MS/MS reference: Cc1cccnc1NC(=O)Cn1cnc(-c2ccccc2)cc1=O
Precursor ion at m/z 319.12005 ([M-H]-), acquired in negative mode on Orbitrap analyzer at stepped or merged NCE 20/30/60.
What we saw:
41.99807   23; 142.06535   3; 143.06084   3;
171.05584   37; 185.07163   100; 203.08173   9;
319.11887   28
